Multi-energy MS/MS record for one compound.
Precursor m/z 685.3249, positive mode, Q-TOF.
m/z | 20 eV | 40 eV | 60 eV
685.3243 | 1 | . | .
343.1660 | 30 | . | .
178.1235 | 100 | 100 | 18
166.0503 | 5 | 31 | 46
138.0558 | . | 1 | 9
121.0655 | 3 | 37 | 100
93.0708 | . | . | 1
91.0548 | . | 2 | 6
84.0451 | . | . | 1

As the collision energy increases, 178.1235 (C11H16NO+) gives way to 121.0655 (C8H9O+) as the dominant ion.
Selected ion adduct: [2M+H]+. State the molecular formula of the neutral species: C19H22N2O4. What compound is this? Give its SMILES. O(C)c1ccccc1CN(C(=O)Cn1c(C)cc(O)cc1=O)C1CC1. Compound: N-cyclopropyl-2-(4-hydroxy-6-methyl-2-oxo-1,2-dihydropyridin-1-yl)-N-[(2-methoxyphenyl)methyl]acetamide.
